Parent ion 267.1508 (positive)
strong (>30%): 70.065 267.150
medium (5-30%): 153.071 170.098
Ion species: [M+H]+. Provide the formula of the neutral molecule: C14H19FN2O2. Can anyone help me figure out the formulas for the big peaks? 170.098 C9H13FNO+, 153.071 C9H10FO+, 70.065 C4H8N+. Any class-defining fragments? 70.065 = pyrrolinium (proline/pyrrolidine immonium). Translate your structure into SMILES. COc1cc(CCNC(=O)C2CCCN2)ccc1F. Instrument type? Bruker timsTOF Pro 2. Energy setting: 20 eV. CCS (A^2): 156.2.
